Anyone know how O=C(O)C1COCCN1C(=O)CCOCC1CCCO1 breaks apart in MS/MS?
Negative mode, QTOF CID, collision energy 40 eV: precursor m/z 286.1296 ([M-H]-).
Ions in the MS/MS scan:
mz,intensity
130.0511,100
71.0145,29
101.0610,27
83.0509,21
173.0808,12
110.0615,3
